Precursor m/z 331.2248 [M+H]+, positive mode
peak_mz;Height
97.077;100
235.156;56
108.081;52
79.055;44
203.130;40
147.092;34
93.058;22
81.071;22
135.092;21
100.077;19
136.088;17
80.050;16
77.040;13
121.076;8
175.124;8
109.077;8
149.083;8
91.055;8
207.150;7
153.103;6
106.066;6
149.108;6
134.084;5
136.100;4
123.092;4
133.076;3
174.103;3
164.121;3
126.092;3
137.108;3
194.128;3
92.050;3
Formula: C17H26N6O
Fragments: 235.156 C12H19N4O+; 203.130 C11H15N4+; 147.092 C9H11N2+; 135.092 C8H11N2+; 108.081 C7H10N+; 100.077 C5H10NO+; 97.077 C5H9N2+; 93.058 C6H7N+
Groups: methoxy, tertiary amine, pyrrolidine, imidazole
Smiles: COC1CC(c2nc(C)c(C)[nH]2)N(Cc2cn(CC3CC3)nn2)C1
Instrument: Bruker timsTOF Pro 2
Collision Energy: 40 eV
Ccs: 183.5
